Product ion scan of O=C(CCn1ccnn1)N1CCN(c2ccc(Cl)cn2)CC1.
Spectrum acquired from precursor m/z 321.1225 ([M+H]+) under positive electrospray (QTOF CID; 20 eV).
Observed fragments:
(321.123, 49) C14H18ClN6O+
(293.117, 8)
(252.090, 100) C12H15ClN3O+
(224.059, 11) C10H11ClN3O+
(222.080, 2) C11H13ClN3+
(210.079, 2) C10H13ClN3+
(208.065, 5) C10H11ClN3+
(198.080, 14) C9H13ClN3+
(196.064, 4) C9H11ClN3+
(181.053, 27) C9H10ClN2+
(155.038, 6) C7H8ClN2+
(124.051, 4) C5H6N3O+
CCS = 166.0
